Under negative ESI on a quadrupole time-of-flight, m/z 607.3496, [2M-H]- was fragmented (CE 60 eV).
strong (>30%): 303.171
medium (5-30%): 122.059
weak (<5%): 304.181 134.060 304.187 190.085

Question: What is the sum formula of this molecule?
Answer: C17H24N2O3
Question: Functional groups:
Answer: amide; phenol; tertiary amine; benzene ring; morpholine
Question: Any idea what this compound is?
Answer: 4-cyclopentyl-N-(3-hydroxy-4-methylphenyl)morpholine-3-carboxamide
Question: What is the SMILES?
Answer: Cc1ccc(NC(=O)C2COCCN2C2CCCC2)cc1O
